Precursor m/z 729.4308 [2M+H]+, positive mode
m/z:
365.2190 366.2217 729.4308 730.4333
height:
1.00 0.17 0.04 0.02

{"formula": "C18H28N4O4", "rdbe": "7", "instrument": "Bruker timsTOF Pro 2", "collision_energy": "20 eV", "ccs": "260.8"}
